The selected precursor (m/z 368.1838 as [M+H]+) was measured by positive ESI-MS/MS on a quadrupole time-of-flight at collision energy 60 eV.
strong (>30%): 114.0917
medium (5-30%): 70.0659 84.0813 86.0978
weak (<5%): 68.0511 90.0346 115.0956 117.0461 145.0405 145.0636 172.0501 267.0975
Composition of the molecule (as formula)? C18H21N7O2
Main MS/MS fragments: 117.0461 C7H5N2+; 114.0917 C6H12NO+; 86.0978 C5H12N+; 84.0813 C5H10N+; 70.0659 C4H8N+
What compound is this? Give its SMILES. O=C(Nc1cnn(CCN2CCOCC2)c1)c1ccc(-n2cnnc2)cc1
